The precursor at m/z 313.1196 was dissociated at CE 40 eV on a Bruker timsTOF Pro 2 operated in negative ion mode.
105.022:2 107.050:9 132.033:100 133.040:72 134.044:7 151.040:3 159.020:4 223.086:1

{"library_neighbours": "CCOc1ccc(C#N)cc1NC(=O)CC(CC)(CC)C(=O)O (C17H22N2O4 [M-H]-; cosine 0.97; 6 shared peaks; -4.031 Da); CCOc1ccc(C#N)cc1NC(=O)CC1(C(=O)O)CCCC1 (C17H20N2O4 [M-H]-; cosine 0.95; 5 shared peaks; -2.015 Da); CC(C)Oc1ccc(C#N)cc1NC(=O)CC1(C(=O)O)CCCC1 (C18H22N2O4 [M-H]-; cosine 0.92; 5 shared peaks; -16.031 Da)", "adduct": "[M-H]-", "neutral_mass": "314.1267", "candidate_formulas": "C17H18N2O4 (+0.7 ppm), C15H23O5P (-4.6 ppm), C16H23ClO4 (-5.1 ppm), C10H15FN8O3 (+5.6 ppm), C11H23ClN2O6 (+7.7 ppm); 50 CHNOPSFCl formulas within 10 ppm", "formula": "C17H18N2O4", "precursor_ion": "C17H17N2O4-", "smiles": "CCOc1ccc(C#N)cc1NC(=O)C1CC=CCC1C(=O)O"}
